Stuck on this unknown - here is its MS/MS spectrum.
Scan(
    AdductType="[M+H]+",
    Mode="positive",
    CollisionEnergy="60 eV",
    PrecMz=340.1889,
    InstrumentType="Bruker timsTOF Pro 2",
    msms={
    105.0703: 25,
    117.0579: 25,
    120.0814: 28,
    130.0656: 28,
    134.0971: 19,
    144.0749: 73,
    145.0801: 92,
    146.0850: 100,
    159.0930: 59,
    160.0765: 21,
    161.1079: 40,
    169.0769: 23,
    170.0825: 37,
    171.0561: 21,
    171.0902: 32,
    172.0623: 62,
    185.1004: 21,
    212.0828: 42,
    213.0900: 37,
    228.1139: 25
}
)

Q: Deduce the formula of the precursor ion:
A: C17H22N7O+
Q: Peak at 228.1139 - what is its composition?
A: C13H14N3O+
Q: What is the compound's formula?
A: C17H21N7O
Q: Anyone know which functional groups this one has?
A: urea, benzene ring, pyrazole
Q: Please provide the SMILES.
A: Cc1cc(C)cc(-n2nc(C)cc2NC(=O)NC(C)c2nc[nH]n2)c1
